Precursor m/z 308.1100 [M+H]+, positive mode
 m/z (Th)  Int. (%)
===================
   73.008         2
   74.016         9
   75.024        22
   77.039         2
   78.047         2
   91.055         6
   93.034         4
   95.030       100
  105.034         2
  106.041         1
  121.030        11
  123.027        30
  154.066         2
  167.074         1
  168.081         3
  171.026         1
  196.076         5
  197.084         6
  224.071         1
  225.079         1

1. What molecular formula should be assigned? C16H15F2NO3
2. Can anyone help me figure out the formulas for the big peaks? 197.084 C13H11NO+
3. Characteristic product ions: 105.034 = benzoyl
4. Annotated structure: COc1ccc(C)cc1NC(=O)c1ccccc1OC(F)F
5. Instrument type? Bruker timsTOF Pro 2
6. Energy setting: 60 eV
7. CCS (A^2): 162.9
